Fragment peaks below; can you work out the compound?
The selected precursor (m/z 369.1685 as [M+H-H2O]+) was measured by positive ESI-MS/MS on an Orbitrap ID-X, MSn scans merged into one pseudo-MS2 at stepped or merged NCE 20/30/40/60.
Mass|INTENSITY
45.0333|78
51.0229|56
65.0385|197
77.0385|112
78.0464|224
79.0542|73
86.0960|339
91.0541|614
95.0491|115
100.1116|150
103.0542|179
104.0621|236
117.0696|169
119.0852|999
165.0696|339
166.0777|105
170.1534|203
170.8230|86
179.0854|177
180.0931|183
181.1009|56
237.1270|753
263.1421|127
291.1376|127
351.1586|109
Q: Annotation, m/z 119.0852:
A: C9H11+
Q: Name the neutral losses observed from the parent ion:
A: C5H8O4 (an anhydropentose) to 237.1270
Q: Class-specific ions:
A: 91.0541 = benzyl/tropylium
Q: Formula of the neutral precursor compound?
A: C22H26O6
Q: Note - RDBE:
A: 10
Q: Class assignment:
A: Organoheterocyclic compounds > Isocoumarans
Q: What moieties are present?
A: alcohol, benzene ring
Q: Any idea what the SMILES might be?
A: CCc1ccc(Cc2ccc3c(c2)C2(OC3)OC(CO)C(O)C(O)C2O)cc1
Q: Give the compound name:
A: Tofogliflozin
